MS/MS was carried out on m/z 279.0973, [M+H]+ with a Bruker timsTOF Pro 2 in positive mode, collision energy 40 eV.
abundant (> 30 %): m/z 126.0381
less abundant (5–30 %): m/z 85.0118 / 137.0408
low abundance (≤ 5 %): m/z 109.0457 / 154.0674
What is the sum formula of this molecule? C14H15FN2OS
Structural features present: amide; benzene ring; thiazole; aryl fluoride
Tentative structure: O=C(NC(C)c1csc(C)n1)c1cc(C)ccc1F
